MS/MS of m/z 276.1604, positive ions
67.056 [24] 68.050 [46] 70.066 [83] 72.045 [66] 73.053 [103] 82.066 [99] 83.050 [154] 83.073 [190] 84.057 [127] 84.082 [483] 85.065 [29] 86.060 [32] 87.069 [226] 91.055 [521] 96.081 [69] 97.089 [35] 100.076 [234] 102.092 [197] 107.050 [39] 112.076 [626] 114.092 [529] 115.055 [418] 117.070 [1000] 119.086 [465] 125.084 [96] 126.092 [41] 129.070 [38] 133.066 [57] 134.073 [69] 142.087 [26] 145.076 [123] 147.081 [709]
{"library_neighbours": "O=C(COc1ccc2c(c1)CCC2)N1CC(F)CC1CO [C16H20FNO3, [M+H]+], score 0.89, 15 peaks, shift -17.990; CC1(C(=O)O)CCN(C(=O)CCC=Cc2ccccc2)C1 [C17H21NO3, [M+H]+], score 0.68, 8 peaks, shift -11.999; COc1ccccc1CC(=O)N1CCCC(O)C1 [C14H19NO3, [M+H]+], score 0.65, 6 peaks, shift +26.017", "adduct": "[M+H]+", "candidate_formulas": "C16H21NO3 (+3.6 ppm), C10H22N5O2P (+7.3 ppm), C13H25NO3S (-8.7 ppm); 11 CHNOPSFCl formulas within 10 ppm", "formula": "C16H21NO3", "fragments": "147.081 C10H11O+, 117.070 C9H9+, 114.092 C6H12NO+, 112.076 C6H10NO+, 91.055 C7H7+", "name": "2-(2,3-dihydro-1H-inden-5-yloxy)-1-[(2R)-2-(hydroxymethyl)pyrrolidin-1-yl]ethan-1-one", "smiles": "C1CCN(C(=O)COc2ccc3c(c2)CCC3)C1CO", "instrument": "Bruker timsTOF Pro 2", "collision_energy": "40 eV"}
